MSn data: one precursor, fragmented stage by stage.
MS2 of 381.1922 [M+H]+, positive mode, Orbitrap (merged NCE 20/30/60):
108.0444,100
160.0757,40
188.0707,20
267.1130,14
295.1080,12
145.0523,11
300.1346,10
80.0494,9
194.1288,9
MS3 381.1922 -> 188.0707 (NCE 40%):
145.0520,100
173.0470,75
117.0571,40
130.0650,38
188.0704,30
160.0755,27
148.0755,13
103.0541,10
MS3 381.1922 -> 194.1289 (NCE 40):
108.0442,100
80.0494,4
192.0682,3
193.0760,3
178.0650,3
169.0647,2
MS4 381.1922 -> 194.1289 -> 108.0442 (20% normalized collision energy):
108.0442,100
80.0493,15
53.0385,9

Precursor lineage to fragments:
C21H25N4O3+ -(C10H15N3O)-> C11H10NO2+
C21H25N4O3+ -(C11H9NO2)-> C10H16N3O+ -(C4H10N2)-> C6H6NO+
Give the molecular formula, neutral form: C21H24N4O3
Please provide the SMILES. COc1ccc2[nH]cc(CC(=O)N3CCN(C(=O)c4cccn4C)CC3)c2c1
